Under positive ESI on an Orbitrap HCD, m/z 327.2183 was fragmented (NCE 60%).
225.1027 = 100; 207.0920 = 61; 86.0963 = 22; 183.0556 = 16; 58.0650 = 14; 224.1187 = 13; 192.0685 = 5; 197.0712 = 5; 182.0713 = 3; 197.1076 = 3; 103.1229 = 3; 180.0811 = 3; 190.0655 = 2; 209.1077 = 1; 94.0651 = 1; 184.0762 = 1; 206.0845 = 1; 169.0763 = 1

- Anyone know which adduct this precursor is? [M+H]+
- Candidate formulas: C19H26N4O (+1.1 ppm), C15H31FO6 (+1.7 ppm), C9H24F2N10O (+2.3 ppm), C17H31N2O2P (-4.0 ppm), C9H27FN10S (-4.5 ppm); 10 CHNOPSFCl formulas within 5 ppm
- Formula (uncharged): C19H26N4O
- Label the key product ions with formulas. 225.1027 C14H13N2O+; 207.0920 C14H11N2+; 86.0963 C5H12N+
- What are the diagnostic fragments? 58.0650 = dimethyliminium
- Which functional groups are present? amide, tertiary amine, benzene ring, pyrazole
- Identify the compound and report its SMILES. CN(C)CCCNC(=O)c1ccccc1-c1n[nH]c2c1CCCC2
